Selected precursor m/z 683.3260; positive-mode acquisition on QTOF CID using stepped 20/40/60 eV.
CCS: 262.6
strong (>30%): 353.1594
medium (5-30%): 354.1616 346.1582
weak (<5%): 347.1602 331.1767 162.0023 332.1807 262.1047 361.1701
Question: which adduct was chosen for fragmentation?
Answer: [2M+Na]+
Question: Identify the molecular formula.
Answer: C17H22N4O3
Question: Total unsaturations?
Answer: 9
